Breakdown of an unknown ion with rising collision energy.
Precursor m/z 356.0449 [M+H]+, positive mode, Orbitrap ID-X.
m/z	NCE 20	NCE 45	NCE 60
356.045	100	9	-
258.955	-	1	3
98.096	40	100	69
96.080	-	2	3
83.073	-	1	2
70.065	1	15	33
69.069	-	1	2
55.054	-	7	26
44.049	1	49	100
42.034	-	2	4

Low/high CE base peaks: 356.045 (C16H16Cl2NO4+) / 44.049 (C2H6N+).
Question: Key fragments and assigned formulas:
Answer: 98.096 C6H12N+, 70.065 C4H8N+, 55.054 C4H7+, 44.049 C2H6N+
Question: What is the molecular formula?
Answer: C16H15Cl2NO4
Question: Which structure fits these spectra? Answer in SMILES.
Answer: CN1CCC(OC(=O)c2cc3cc(Cl)cc(Cl)c3oc2=O)CC1
